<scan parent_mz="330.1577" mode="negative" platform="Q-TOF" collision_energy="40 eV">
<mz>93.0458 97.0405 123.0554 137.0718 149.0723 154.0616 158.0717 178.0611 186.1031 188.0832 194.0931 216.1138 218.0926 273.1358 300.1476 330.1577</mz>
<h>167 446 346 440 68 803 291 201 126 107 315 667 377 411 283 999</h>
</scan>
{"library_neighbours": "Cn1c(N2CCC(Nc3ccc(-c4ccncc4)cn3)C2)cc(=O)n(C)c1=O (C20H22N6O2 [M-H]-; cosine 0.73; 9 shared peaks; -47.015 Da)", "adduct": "[M-H]-", "formula": "C16H21N5O3", "fragments": "300.1476 C15H18N5O2-; 154.0616 C6H8N3O2-; 137.0718 C7H9N2O-; 97.0405 C4H5N2O-; 93.0458 C5H5N2-", "neutral_losses": "CH2O (formaldehyde) to 300.1476", "smiles": "Cn1c(N2CCC(Nc3ccnc(CO)c3)C2)cc(=O)n(C)c1=O"}
